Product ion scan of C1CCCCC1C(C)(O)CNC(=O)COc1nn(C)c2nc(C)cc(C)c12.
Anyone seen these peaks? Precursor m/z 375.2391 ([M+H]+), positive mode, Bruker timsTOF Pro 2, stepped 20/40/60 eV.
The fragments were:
375.2415 (100), 178.0985 (68), 163.0755 (20), 190.0984 (14), 218.0934 (9), 177.0905 (6), 357.2301 (6), 106.0658 (3), 107.0732 (2), 162.1031 (2)
